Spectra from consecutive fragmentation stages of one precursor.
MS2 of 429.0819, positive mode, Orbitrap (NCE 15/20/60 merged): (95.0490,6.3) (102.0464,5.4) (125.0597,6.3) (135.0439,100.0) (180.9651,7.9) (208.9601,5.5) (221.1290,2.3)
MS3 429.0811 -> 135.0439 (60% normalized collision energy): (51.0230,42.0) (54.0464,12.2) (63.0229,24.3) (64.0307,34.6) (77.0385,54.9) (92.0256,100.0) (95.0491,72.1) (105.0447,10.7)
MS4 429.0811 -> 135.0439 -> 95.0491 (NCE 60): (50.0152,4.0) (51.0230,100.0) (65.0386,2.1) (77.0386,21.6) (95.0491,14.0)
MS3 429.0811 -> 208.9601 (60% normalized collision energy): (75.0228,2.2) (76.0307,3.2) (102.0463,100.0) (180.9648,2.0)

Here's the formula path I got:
C21H22BrN2O3+ -(C13H15BrN2O)-> C8H7O2+ -(C2O)-> C6H7O+
C21H22BrN2O3+ -(C12H16N2O2)-> C9H6BrO+
adduct	[M+H]+
formula	C21H21BrN2O3
smiles	c1cc(C=CC(=O)N2CCN(C(=O)c3ccc(OC)cc3)CC2)ccc1Br
